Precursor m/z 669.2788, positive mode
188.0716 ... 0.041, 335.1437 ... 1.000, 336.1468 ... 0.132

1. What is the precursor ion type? [2M+H]+
2. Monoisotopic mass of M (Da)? 334.1351
3. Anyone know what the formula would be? C17H22N2O3S
4. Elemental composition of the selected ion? C34H45N4O6S2+
5. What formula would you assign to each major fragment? 188.0716 C11H10NO2+
6. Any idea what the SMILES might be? CC1(C)CN(C(=O)c2ccc(N3CCCC3=O)cc2)CCS1=O
7. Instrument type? Bruker timsTOF Pro 2
8. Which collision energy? 20 eV
9. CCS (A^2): 255.8
